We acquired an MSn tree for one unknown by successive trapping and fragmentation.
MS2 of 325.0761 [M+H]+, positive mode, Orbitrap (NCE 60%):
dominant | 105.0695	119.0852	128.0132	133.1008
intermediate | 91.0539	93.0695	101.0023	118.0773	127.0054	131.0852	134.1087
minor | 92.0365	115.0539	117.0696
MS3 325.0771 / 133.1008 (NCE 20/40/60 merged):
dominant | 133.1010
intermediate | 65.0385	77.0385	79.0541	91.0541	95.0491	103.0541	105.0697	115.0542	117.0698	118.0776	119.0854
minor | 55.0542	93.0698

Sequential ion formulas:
C15H18ClN2O2S+, minus C5H5ClN2O2S gives C10H13+
Top-ranked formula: C15H17ClN2O2S. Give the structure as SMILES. Cc1cc(C)c(C)c(S(=O)(=O)Nc2ccc(Cl)cn2)c1C.
